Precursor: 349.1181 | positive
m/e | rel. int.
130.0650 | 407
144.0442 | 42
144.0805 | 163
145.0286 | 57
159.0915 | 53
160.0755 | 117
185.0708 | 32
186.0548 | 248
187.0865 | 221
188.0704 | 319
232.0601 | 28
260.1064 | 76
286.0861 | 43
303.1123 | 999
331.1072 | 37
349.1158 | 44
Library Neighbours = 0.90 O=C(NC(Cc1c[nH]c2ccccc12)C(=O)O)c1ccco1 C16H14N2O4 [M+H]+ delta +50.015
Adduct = [M+H]+
Candidate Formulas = C13H26Cl2O6 (+0.5 ppm), C20H16N2O4 (-0.5 ppm), C9H21FN4O7S (-1.9 ppm), C15H16F4N2O3 (+3.2 ppm), C11H25ClN2O6S (-3.9 ppm); 48 CHNOPSFCl formulas within 5 ppm
Formula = C20H16N2O4
Fragments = 303.1123 C19H15N2O2+, 188.0704 C11H10NO2+, 130.0650 C9H8N+
Diagnostic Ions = 159.0915 = tryptophan immonium; 130.0650 = indolylmethyl (quinolinium)
Class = Amino acids, peptides, and analogues
Groups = carboxylic acid; amide; benzene ring; indole; furan
Smiles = c1ccc2c(CC(NC(=O)c3cc4ccccc4o3)C(=O)O)c[nH]c2c1
Instrument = Orbitrap ID-X
Collision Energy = NCE 20%
